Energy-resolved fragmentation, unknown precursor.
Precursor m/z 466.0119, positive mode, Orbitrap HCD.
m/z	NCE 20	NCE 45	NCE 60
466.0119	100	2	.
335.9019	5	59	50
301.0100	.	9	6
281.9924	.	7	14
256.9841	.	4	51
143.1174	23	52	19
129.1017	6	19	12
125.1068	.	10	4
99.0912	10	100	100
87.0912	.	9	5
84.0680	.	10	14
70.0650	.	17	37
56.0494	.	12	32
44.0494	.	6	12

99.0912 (C5H11N2+) becomes the base peak at high energy, while 466.0119 (C19H22Br2N3O+) holds that role at low energy.
What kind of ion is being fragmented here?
[M+H]+
Identify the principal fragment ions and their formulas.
335.9019 C13H8Br2N+, 281.9924 C15H9BrN+, 256.9841 C13H8BrN+, 143.1174 C7H15N2O+, 129.1017 C6H13N2O+, 99.0912 C5H11N2+, 84.0680 C4H8N2+, 70.0650 C4H8N+
MolecularFormula:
C19H21Br2N3O
What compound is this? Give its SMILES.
OC(CN1CCNCC1)Cn1c2ccc(Br)cc2c2cc(Br)ccc21
